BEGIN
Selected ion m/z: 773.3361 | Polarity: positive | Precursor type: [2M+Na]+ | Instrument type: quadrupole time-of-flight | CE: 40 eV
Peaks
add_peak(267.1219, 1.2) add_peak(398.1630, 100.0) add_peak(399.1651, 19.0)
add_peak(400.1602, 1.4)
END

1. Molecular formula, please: C18H25N5O2S
2. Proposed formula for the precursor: C36H50N10NaO4S2+
3. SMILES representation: Cc1ccccc1-n1c(SCC(=O)NC(C)C)nnc1N1CCOCC1
